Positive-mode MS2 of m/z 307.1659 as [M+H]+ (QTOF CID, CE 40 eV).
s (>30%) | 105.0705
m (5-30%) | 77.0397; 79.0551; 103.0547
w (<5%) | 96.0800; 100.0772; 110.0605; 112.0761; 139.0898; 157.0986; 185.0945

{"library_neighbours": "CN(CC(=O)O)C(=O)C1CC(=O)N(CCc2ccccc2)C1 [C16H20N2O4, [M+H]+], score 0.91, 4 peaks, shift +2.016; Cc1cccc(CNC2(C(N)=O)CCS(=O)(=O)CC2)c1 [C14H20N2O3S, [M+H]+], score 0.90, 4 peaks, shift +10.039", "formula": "C16H22N2O4", "fragments": "105.0705 C8H9+; 103.0547 C8H7+; 100.0772 C5H10NO+; 79.0551 C6H7+; 77.0397 C6H5+", "groups": "amide; alcohol; benzene ring; piperidine", "smiles": "NC(=O)C1(O)CCCN(C(=O)COCCc2ccccc2)C1", "name": "3-hydroxy-1-[2-(2-phenylethoxy)acetyl]piperidine-3-carboxamide"}
